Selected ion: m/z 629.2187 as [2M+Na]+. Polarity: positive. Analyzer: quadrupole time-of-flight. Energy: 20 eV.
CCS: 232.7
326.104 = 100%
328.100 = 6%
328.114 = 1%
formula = C13H21NO5S
